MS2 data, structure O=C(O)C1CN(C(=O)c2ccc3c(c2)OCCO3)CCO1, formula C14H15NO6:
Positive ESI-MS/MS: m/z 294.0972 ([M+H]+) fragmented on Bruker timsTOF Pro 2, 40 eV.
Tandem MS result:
79.0538:2 "C6H7+"; 107.0131:11 "C6H3O2+"; 135.0444:23 "C8H7O2+"; 163.0395:100 "C9H7O3+"
CCS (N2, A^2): 162.8
